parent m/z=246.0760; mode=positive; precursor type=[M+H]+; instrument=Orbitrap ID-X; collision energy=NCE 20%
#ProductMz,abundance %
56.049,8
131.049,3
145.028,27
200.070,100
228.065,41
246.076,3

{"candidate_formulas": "C13H11NO4 (-0.3 ppm), C11H13F2NOS (+0.5 ppm), C6H17ClN3O3P (-3.6 ppm), C7H12N5O3P (+3.9 ppm), C8H14F3NO2S (-4.1 ppm); 9 CHNOPSFCl formulas within 5 ppm", "formula": "C13H11NO4", "groups": "carboxylic acid, amide, benzene ring, furan", "smiles": "O=C(NC1(C(=O)O)CC1)c1cc2ccccc2o1"}
